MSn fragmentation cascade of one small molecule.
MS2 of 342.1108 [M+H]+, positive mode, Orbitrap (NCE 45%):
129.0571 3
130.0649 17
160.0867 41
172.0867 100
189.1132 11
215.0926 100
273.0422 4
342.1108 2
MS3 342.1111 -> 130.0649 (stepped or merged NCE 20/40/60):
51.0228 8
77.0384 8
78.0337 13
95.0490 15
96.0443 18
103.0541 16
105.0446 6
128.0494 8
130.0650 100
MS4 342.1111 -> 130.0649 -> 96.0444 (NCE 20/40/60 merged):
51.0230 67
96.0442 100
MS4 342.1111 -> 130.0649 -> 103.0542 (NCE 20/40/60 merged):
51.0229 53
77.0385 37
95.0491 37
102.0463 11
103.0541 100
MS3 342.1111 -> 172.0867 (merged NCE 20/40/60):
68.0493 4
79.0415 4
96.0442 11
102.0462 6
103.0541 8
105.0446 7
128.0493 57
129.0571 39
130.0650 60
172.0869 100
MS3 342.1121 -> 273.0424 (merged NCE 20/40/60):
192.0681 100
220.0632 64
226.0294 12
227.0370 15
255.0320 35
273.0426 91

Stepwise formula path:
C17H17ClN5O+ -(C7H7ClN2O)-> C10H10N3+
{"formula": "C17H16ClN5O", "smiles": "Cn1nc(-c2ccccn2)cc1CNC(=O)Nc1ccccc1Cl"}
